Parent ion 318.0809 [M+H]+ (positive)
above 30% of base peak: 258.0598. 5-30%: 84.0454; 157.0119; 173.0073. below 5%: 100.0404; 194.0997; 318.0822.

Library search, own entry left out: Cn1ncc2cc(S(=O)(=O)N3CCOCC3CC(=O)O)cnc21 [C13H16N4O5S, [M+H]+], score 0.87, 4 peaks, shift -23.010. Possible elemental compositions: C18H17Cl2N (-0.6 ppm), C13H16FNO5S (+1.0 ppm), C11H19ClF2NO3P (-7.2 ppm), C9H18ClFN3O4P (+9.1 ppm); 55 CHNOPSFCl formulas within 10 ppm. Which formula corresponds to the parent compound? C13H16FNO5S. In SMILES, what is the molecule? c1cc(S(=O)(=O)N2CCOC(C(=O)OC)C2)c(F)cc1C. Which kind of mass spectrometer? Bruker timsTOF Pro 2. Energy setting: 20 eV. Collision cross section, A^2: 161.6.
